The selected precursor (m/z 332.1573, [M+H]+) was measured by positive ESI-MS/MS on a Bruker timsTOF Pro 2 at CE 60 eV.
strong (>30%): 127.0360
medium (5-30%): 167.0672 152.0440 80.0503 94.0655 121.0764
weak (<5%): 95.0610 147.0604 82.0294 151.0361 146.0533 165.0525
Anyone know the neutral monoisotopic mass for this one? 331.1496
Report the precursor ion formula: C18H20F2N3O+
What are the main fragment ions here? 167.0672 C10H9F2+; 152.0440 C9H6F2+; 127.0360 C7H5F2+
Deduce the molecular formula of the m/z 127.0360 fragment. C7H5F2+
The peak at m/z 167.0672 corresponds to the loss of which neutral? C8H11N3O
Identify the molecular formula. C18H19F2N3O
IHD? 10
Key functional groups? amide; benzene ring; pyrazole; aryl fluoride
What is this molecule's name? 3-cyclopropyl-N-[(1R)-5,7-difluoro-1,2,3,4-tetrahydronaphthalen-1-yl]-1-methyl-1H-pyrazole-4-carboxamide
Give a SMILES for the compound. Cn1cc(C(=O)NC2CCCc3c(F)cc(F)cc32)c(C2CC2)n1
